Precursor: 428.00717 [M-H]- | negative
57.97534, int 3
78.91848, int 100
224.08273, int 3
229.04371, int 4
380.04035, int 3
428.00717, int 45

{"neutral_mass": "429.0147", "formula": "C19H16BrN3O2S", "smiles": "Cc1ccc(-n2nc3c(c2NC(=O)c2ccccc2Br)C[S+]([O-])C3)cc1", "instrument": "Orbitrap ID-X", "collision_energy": "merged NCE 20/45/60"}
